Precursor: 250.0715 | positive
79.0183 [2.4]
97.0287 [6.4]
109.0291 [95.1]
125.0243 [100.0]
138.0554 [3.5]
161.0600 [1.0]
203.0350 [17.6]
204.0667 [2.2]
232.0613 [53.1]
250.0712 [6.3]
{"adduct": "[M+H]+", "formula": "C12H11NO5", "precursor_ion": "C12H12NO5+", "fragments": "232.0613 C12H10NO4+; 203.0350 C11H7O4+; 125.0243 C6H5O3+; 109.0291 C6H5O2+; 97.0287 C5H5O2+", "groups": "carboxylic acid, amide, furan", "smiles": "Cc1occc1C(=O)NCc1ccc(C(=O)O)o1", "instrument": "Bruker timsTOF Pro 2", "collision_energy": "20 eV", "ccs": "152.8"}
